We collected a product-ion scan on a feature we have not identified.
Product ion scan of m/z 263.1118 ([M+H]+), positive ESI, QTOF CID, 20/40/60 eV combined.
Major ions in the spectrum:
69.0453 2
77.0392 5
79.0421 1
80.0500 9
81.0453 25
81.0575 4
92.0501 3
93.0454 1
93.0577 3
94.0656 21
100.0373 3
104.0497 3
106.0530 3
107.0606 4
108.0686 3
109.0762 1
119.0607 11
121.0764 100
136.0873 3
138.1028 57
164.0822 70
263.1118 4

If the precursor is [M+H]+, then M = 263.1118 - 1.0073 = 262.1045 Da.
16 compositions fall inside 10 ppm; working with C10H13F3N4O (+1.4 ppm; RDBE 5).
Fragment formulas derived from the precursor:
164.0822 C8H10N3O+, loss of C2H4F3N
138.1028 C7H12N3+, loss of C3H2F3NO
121.0764 C7H9N2+, loss of C3H5F3N2O
119.0607 C7H7N2+, loss of C3H7F3N2O
94.0656 C6H8N+, loss of C4H6F3N3O
81.0453 C4H5N2+, loss of C6H9F3N2O
80.0500 C5H6N+, loss of C5H8F3N3O
Assign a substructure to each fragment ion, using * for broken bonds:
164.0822 *C(=O)N1CCCC1c1ccn[nH]1
138.1028 *N1CCCC1c1ccn[nH]1
121.0764 *CCCC(*)c1ccn[nH]1
119.0607 *CCCC(*)c1ccn[nH]1
Match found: C10H13F3N4O / O=C(NCC(F)(F)F)N1CCCC1c1ccn[nH]1
Stereochemistry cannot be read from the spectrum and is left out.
